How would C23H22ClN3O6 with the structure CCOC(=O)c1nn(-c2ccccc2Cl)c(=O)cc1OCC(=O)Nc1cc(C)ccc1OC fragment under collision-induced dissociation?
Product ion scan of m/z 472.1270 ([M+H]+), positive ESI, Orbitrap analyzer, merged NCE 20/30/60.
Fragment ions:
large: m/z 426.085 [C21H17ClN3O5+]; 178.086 [C10H12NO2+]; 126.010; 139.006; 398.090 [C20H17ClN3O4+]
medium: m/z 295.048 [C13H12ClN2O4+]; 150.091 [C9H12NO+]; 148.076 [C9H10NO+]; 135.068; 267.017 [C11H8ClN2O4+]; 472.127 [C23H23ClN3O6+]; 309.064 [C14H14ClN2O4+]
